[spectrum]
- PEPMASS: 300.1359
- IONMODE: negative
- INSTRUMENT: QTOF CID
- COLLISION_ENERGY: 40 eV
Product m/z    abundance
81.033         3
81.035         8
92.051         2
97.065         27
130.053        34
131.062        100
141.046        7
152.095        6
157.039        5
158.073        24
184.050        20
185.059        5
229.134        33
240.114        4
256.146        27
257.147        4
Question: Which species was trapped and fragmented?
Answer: [M-H]-
Question: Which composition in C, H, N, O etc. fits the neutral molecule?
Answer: C16H19N3O3
Question: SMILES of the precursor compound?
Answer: CC(C)(CC(=O)O)CC(=O)Nc1cnn(-c2ccccc2)c1
